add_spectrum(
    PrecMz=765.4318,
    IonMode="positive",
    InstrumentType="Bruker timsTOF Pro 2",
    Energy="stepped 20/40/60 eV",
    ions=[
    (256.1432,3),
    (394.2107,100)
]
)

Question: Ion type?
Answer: [2M+Na]+
Question: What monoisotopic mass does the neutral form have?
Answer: 371.2209
Question: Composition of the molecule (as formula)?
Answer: C21H29N3O3
Question: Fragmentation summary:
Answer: 394.2107 C21H29N3NaO3+; 256.1432 C13H19N3NaO+
Question: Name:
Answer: N-[2-(4-benzylpiperazin-1-yl)-2-oxoethyl]-6-oxaspiro[2.5]octane-1-carboxamide
Question: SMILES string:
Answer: O=C(NCC(=O)N1CCN(Cc2ccccc2)CC1)C1CC12CCOCC2
